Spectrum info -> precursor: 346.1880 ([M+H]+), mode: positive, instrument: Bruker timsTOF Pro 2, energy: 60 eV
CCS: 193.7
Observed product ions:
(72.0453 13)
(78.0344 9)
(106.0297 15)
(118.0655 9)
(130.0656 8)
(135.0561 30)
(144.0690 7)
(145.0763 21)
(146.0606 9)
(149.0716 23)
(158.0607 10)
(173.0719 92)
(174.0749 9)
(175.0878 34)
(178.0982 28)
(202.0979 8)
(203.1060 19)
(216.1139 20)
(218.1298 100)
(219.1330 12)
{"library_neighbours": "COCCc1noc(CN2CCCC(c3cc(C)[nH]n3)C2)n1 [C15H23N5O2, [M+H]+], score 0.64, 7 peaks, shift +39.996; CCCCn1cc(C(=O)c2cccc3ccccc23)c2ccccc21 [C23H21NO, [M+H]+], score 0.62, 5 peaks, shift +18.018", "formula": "C17H23N5O3", "smiles": "c1cc(C(=O)N(C)C)cnc1N1CC(O)C(Oc2cnn(CC)c2)C1"}
